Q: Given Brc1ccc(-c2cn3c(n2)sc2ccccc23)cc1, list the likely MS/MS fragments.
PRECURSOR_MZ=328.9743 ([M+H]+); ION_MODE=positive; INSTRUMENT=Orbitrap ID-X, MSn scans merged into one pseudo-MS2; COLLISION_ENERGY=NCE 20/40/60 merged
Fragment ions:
abundant (>30%): 250.056 [C15H10N2S+],328.974 [C15H10BrN2S+]
less abundant (5-30%): 116.049,121.011,218.084,222.037,223.045,224.053,248.040 [C15H8N2S+],249.048 [C15H9N2S+]
low abundance (<5%): 90.046,190.065
